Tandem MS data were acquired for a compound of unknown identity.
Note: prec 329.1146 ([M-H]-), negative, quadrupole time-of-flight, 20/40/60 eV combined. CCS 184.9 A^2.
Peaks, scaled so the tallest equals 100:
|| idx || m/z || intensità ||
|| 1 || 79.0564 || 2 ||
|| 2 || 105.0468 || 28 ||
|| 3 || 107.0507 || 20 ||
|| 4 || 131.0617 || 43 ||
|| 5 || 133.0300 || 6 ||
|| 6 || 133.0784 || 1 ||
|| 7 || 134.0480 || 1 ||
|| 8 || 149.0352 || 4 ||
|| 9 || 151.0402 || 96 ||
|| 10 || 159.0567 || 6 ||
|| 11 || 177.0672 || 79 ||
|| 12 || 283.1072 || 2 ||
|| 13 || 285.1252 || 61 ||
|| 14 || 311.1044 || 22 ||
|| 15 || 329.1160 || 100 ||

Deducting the [M-H]- adduct from the precursor gives 329.1146 + 1.0073 = 330.1219 Da.
Entry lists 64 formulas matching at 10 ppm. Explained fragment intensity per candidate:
C17H18N2O5 +0.9 ppm, 97%
C10H18N8O3S -1.2 ppm, 99%
C11H19N6O4P +4.0 ppm, 100%
C10H15FN8O4 +5.6 ppm, 100%
Equal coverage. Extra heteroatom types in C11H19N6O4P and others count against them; C17H18N2O5 stands (+0.9 ppm, RDBE 10).
Given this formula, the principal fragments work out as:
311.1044 C17H15N2O4-, loss of water (H2O)
285.1252 C16H17N2O3-, loss of carbon dioxide (CO2)
177.0672 C9H9N2O2-, loss of C8H8O3
159.0567 C9H7N2O-, loss of C8H10O4
151.0402 C8H7O3-, loss of C9H10N2O2
133.0300 C8H5O2-, loss of C9H12N2O3
131.0617 C8H7N2-, loss of C9H10O5
107.0507 C7H7O-, loss of C10H10N2O4
105.0468 C6H5N2-, loss of C11H12O5
Substructure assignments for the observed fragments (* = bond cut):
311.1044 *C(=O)C1CC=CCC1C(=O)Nc1ccc(N2CCOC2=O)cc1
285.1252 *C1CC=CCC1C(=O)Nc1ccc(N2CCOC2=O)cc1
177.0672 *Nc1ccc(N2CCOC2=O)cc1
151.0402 *C(=O)C1CC=CCC1C(=O)O
Best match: O=C(O)C1CC=CCC1C(=O)Nc1ccc(N2CCOC2=O)cc1 [C17H18N2O5]
